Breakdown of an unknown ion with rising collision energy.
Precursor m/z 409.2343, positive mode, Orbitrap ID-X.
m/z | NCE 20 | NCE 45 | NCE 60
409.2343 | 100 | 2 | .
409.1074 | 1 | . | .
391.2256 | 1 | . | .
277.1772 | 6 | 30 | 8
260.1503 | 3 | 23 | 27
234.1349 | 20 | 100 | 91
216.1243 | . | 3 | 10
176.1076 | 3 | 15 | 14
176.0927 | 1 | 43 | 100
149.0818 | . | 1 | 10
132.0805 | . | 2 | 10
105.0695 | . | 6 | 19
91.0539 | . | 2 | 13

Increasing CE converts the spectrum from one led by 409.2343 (C22H29N6O2+) to one led by 176.0927 (C8H10N5+).
{"adduct": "[M+H]+", "fragments": "277.1772 C13H21N6O+; 260.1503 C13H18N5O+; 234.1349 C11H16N5O+; 176.1076 C11H14NO+; 176.0927 C8H10N5+; 105.0695 C8H9+; 91.0539 C7H7+", "formula": "C22H28N6O2", "smiles": "CC1CN(c2ncnc3c2cnn3CCNC(=O)CCc2ccccc2)CC(C)O1"}
